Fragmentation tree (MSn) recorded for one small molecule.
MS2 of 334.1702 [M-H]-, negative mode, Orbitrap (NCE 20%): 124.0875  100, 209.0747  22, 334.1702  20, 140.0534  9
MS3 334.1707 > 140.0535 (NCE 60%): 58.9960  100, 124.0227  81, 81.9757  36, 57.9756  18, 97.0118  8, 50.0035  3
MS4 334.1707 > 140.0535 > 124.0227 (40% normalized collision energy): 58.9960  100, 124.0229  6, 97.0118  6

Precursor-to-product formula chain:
C16H24N5OS- -(C9H14N4O)-> C7H10NS- -(CH4)-> C6H6NS-
FORMULA	C16H25N5OS
SMILES	CCc1cc(NC(=O)NC(C)c2nc(C(C)(C)C)cs2)n(C)n1
NAME	1-[1-(4-tert-butyl-1,3-thiazol-2-yl)ethyl]-3-(3-ethyl-1-methyl-1H-pyrazol-5-yl)urea
